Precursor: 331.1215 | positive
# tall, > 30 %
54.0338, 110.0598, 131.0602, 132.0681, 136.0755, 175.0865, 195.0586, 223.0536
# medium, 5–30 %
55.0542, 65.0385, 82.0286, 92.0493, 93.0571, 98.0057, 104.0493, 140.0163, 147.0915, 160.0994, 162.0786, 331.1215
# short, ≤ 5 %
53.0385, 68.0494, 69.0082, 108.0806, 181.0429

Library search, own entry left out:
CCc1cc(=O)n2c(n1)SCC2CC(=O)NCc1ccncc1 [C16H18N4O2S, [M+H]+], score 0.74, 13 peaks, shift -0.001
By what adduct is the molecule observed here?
[M+H]+
Candidate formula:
C16H18N4O2S
Proposed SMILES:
c12nc(C)c(C)c(=O)n1C(CC(=O)NCc1ccccn1)CS2
Instrument:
Orbitrap ID-X, MSn scans merged into one pseudo-MS2
Which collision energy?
NCE 20/30/40/60 merged
